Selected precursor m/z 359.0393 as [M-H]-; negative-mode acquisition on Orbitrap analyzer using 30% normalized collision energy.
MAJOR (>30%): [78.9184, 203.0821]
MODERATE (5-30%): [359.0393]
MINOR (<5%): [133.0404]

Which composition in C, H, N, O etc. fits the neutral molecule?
C17H17BrN2O2
Unsaturation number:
10
Is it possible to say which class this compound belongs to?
Benzene and substituted derivatives / Anilides
Proposed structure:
CCCC(=O)Nc1cccc(NC(=O)c2ccccc2Br)c1
